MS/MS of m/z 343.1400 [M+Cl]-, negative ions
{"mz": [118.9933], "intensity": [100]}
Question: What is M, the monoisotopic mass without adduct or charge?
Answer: 308.1712
Question: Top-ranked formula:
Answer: C14H23F3N2O2
Question: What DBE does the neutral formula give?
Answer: 3
Question: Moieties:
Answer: urea; trifluoromethyl
Question: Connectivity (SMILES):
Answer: O=C(NCC1CCCC(C(F)(F)F)C1)NCC1CCCO1
Question: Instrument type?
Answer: Orbitrap ID-X
Question: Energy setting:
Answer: 60% (normalized)
